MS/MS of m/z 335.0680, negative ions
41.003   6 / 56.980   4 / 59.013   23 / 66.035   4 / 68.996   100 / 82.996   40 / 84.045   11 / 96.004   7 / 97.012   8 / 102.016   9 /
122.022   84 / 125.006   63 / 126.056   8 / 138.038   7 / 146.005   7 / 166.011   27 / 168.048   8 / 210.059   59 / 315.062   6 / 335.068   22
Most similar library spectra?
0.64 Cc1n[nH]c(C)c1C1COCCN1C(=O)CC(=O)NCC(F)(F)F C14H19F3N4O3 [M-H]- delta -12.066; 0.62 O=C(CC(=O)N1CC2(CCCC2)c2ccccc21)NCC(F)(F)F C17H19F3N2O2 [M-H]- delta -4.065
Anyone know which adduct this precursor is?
[M-H]-
Candidate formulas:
C11H12N8O3S (-0.1 ppm), C13H15F3N2O3S (-0.8 ppm), C18H12N2O5 (+1.9 ppm), C17H17ClO5 (-3.5 ppm), C9H19Cl2FN4O4 (-4.4 ppm); 49 CHNOPSFCl formulas within 5 ppm
Top-ranked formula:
C13H15F3N2O3S
Formula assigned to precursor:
C13H14F3N2O3S-
Major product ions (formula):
210.059 C10H12NO2S-; 125.006 C6H5OS-; 122.022 C4H3F3N-; 82.996 C4H3S-; 68.996 CF3-
Groups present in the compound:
amide; morpholine; thiophene; trifluoromethyl
Putative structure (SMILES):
O=C(CC(=O)N1CCOC(c2cccs2)C1)NCC(F)(F)F
MS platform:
Orbitrap ID-X, MSn scans merged into one pseudo-MS2
Which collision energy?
NCE 20/30/40/60 merged
